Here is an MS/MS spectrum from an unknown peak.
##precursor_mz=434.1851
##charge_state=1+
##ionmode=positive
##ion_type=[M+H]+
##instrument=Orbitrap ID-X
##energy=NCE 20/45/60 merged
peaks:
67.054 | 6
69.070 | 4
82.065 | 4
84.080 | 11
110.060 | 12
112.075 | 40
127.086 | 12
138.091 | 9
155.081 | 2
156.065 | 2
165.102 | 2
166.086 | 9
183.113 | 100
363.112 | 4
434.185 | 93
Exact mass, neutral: 433.1784. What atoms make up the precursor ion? C20H28N5O4S+. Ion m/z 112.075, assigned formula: C6H10NO+. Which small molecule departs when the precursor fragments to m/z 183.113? C11H13N3O2S. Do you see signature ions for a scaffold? 84.080 = tetrahydropyridinium (piperidine type). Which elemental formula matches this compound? C20H27N5O4S. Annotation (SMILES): NC(=O)C1CCN(C(=O)CCn2cnc3cc(S(=O)(=O)N4CCCC4)ccc32)CC1. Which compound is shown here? 1-{3-[5-(PYRROLIDINE-1-SULFONYL)-1H-1,3-BENZODIAZOL-1-YL]PROPANOYL}PIPERIDINE-4-CARBOXAMIDE.
